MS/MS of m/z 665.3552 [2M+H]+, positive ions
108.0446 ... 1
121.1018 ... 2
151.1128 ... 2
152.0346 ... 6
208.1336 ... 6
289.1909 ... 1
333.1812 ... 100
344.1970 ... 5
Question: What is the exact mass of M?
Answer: 332.1736
Question: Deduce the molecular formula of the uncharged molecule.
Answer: C18H24N2O4
Question: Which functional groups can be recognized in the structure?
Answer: carboxylic acid, amide, pyrrolidine
Question: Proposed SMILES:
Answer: Cn1c(C(=O)O)ccc1C(=O)N1CC2(CCOCC2)C2CCCC21
Question: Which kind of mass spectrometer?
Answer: Bruker timsTOF Pro 2
Question: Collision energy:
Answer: 20/40/60 eV combined
Question: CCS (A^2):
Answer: 253.1
